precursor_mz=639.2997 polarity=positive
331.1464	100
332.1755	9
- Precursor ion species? [2M+Na]+
- Neutral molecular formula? C16H24N2O2S
- MS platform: Bruker timsTOF Pro 2
- Which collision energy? 20 eV
- Collision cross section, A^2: 254.0
